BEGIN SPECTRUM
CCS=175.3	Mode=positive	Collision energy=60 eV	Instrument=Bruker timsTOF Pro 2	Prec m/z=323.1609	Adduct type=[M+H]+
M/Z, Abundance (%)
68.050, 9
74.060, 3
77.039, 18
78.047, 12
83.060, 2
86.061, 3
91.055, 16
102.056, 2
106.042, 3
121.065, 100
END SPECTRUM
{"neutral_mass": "322.1529", "fragments": "121.065 C8H9O+, 91.055 C7H7+, 77.039 C6H5+", "diagnostic_ions": "121.065 = methoxybenzyl; 91.055 = benzyl/tropylium; 77.039 = phenyl", "formula": "C16H22N2O5", "rdbe": "7", "smiles": "COc1ccc(CC(=O)N2CC(O)C(N(C)CC(=O)O)C2)cc1"}
